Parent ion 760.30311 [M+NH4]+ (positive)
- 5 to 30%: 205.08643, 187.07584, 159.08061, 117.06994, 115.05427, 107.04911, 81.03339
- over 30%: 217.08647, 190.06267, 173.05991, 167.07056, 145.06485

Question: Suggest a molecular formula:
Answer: C34H46O18
Question: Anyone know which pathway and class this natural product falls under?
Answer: Shikimates and Phenylpropanoids > Lignans > Furofuranoid lignans
Question: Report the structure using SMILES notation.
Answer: COc1cc(C2OCC3C(c4cc(OC)c(OC5OC(CO)C(O)C(O)C5O)c(OC)c4)OCC23)cc(OC)c1OC1OC(CO)C(O)C(O)C1O
Question: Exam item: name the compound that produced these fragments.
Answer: Liriodendrin
Question: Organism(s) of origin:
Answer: Eleutherococcus senticosus, Viscum album, Kalopanax septemlobus and 28 more
Question: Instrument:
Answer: Orbitrap ID-X
Question: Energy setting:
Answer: NCE 60%
